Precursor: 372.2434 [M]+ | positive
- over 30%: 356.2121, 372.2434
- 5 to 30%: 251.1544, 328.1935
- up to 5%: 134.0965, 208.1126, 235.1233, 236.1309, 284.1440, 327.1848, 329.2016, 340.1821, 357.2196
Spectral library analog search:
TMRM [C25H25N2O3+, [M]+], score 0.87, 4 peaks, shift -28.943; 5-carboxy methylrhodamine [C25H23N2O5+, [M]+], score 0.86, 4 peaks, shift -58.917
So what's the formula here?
C25H30N3+
Main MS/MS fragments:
357.2196 C24H27N3+; 356.2121 C24H26N3+; 328.1935 C23H24N2+; 251.1544 C17H19N2+; 236.1309 C16H16N2+
What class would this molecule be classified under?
Benzenoids > Benzene and substituted derivatives > Diphenylmethanes
Present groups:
aniline nitrogen; benzene ring
Suggested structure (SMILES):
CN(C)c1ccc(C(=C2C=CC(=[N+](C)C)C=C2)c2ccc(N(C)C)cc2)cc1
Library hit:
Gentian violet cation
Which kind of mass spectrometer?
Orbitrap ID-X
Which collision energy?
60% (normalized)
